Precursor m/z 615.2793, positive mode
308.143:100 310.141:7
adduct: [2M+H]+
neutral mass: 307.1354
formula: C15H21N3O2S
instrument: Bruker timsTOF Pro 2
collision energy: 20 eV
ccs: 233.7
